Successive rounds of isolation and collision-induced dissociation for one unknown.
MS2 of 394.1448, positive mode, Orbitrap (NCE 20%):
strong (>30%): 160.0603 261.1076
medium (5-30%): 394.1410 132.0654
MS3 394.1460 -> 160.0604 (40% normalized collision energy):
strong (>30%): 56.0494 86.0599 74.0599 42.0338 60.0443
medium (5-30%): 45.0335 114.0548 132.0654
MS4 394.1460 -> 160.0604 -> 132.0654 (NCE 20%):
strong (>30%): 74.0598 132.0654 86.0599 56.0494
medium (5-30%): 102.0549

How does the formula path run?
C14H24N3O10+ -(C8H14N2O6)-> C6H10NO4+ -(CO)-> C5H10NO3+
Question: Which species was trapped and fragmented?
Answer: [M+H]+
Question: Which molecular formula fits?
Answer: C14H23N3O10
Question: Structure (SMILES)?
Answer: O=C(O)CN(CCN(CCN(CC(=O)O)CC(=O)O)CC(=O)O)CC(=O)O
Question: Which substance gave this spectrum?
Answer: Pentetic acid
